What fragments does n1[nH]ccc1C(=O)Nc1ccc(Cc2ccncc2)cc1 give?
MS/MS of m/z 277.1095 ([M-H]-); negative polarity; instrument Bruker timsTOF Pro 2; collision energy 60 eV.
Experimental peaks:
ProductMz Relative Annotation
67.030 100 C3H3N2-
78.034 7 C5H4N-
207.094 8
